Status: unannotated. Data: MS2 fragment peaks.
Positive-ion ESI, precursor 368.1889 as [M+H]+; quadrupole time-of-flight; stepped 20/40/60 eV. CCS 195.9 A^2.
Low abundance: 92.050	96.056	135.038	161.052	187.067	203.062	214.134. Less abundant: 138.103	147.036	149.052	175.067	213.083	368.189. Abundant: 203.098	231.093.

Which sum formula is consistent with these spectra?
C20H22FN5O
Deduced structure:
CC1CC1c1cc(NC(=O)C2CCN(c3ccc(C#N)cc3F)CC2)[nH]n1
